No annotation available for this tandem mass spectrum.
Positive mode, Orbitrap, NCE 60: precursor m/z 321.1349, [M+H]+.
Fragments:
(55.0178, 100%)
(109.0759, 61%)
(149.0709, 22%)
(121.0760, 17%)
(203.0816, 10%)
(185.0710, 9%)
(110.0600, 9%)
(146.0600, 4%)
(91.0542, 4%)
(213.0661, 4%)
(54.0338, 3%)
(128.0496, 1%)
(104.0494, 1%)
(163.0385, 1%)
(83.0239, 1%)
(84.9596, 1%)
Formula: C18H16N4O2
Smiles: Cc1cccnc1NC(=O)Cn1cnc(-c2ccccc2)cc1=O
